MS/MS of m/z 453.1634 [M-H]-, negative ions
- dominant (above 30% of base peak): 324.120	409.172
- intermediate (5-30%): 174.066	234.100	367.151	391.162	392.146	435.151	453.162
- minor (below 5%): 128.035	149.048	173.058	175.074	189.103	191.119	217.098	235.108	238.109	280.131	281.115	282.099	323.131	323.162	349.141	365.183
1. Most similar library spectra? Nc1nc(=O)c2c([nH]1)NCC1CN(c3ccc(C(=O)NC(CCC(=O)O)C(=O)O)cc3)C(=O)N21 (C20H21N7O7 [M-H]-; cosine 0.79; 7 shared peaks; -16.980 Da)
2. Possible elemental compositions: C20H22N8O5 (-1.4 ppm), C13H33ClFN6O4PS (+2.8 ppm), C13H27F5N8S2 (-3.0 ppm); 127 CHNOPSFCl formulas within 5 ppm
3. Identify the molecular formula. C20H22N8O5
4. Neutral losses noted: H2O (water) to 435.151; CO2 (carbon dioxide) to 409.172
5. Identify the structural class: Amino acids, peptides, and analogues
6. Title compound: methotrexate
7. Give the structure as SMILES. CN(Cc1cnc2nc(N)nc(N)c2n1)c1ccc(C(=O)NC(CCC(=O)O)C(=O)O)cc1
8. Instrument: Orbitrap ID-X
9. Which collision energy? NCE 30
